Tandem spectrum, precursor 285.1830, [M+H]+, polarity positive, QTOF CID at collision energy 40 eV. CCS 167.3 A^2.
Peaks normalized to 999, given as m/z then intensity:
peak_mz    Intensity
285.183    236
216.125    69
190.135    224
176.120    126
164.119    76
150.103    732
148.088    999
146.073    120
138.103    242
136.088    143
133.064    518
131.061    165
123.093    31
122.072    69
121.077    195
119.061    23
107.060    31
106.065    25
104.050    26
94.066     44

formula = C15H20N6
groups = pyrrolidine; pyrimidine
smiles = CCc1cc(N2CCCC2c2ccc(N)nn2)nc(C)n1
